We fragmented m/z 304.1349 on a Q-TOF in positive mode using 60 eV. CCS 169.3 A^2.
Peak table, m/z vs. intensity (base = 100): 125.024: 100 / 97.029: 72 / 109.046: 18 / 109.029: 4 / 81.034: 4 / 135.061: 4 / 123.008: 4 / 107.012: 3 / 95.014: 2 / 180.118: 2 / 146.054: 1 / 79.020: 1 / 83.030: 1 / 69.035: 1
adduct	[M+H]+
neutral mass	303.1271
diagnostic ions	109.046 = fluorobenzyl
formula	C17H18FNO3
rdbe	9
groups	carboxylic acid; tertiary amine; benzene ring; pyrrolidine; furan; aryl fluoride
smiles	O=C(O)c1ccoc1CN1CCC(Cc2ccc(F)cc2)C1
